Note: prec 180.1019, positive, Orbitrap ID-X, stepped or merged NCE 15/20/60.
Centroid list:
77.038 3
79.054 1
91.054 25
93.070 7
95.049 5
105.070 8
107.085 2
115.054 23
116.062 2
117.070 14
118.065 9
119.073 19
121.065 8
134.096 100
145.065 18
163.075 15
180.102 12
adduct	[M+H]+
neutral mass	179.0946
neutral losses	CH2O2 (formic acid (or H2O + CO)) to 134.096
diagnostic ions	91.054 = benzyl/tropylium, 77.038 = phenyl
formula	C10H13NO2
smiles	Cc1ccc(CC(N)C(=O)O)cc1
